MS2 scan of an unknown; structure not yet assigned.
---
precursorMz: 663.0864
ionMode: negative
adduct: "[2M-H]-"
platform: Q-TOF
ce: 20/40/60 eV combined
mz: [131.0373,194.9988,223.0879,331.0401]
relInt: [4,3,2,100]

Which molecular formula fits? C15H12N2O5S
Annotated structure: C1C(=O)Nc2ccc(S(=O)(=O)Nc3cccc(C(=O)O)c3)cc21
Any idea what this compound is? 3-(2-oxo-2,3-dihydro-1H-indole-5-sulfonamido)benzoic acid
